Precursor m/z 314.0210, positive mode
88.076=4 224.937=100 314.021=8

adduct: [M+H]+
formula: C13H16BrNOS
precursor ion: C13H17BrNOS+
rdbe: 6
smiles: CCN(CCO)Cc1csc2c(Br)cccc12
name: 2-[[(7-bromo-1-benzothien-3-yl)methyl](ethyl)amino]ethanol
instrument: Orbitrap ID-X
collision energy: 20% (normalized)
